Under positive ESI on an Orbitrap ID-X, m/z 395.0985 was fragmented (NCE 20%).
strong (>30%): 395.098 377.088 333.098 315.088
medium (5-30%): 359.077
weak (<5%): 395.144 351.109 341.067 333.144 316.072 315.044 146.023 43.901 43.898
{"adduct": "[M+H]+", "formula": "C19H14N4O6", "smiles": "O=C(O)c1cc(Nc2ccccc2C(=O)O)nc(Nc2ccccc2C(=O)O)n1"}
